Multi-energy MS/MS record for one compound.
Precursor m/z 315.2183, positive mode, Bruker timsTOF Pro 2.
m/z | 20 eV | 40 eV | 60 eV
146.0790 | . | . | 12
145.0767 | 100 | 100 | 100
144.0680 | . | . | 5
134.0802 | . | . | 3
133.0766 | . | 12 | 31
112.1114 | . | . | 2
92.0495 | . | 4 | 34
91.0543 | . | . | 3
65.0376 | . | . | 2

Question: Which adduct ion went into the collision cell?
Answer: [M+H]+
Question: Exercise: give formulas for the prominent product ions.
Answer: 145.0767 C9H9N2+; 133.0766 C8H9N2+; 92.0495 C6H6N+
Question: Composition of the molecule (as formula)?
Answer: C18H26N4O
Question: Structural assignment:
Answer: CCC1CN(C(C)=O)CCC1NCc1cnc2cc(C)ccn12
